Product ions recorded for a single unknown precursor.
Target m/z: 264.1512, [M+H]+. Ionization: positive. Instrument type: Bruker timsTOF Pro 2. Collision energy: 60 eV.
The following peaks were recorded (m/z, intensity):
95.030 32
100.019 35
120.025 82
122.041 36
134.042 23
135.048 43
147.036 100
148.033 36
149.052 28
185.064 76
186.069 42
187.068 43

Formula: C14H18FN3O
Smiles: N#Cc1cc(F)ccc1N1CCC(NCCO)CC1
